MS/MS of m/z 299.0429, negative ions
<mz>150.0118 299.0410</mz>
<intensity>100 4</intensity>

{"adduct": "[M-H]-", "candidate_formulas": "C14H12N4S2 (-0.5 ppm), C7H13ClF4N2O4 (+0.6 ppm), C11H16ClF2O3P (+2.7 ppm), C11H13N2O6P (-3.2 ppm); 30 CHNOPSFCl formulas within 5 ppm", "formula": "C14H12N4S2", "smiles": "Cc1ccc(NC(=S)Nc2ccc3nsnc3c2)cc1", "instrument": "Orbitrap ID-X", "collision_energy": "15% (normalized)"}
